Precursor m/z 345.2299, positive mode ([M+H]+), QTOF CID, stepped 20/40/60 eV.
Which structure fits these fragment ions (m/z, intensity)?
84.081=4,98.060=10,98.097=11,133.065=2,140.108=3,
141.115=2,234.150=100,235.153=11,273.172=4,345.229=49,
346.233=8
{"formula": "C19H28N4O2", "smiles": "CC(C)n1ncnc1CN1CC(COc2ccccc2)OC(C)(C)C1"}
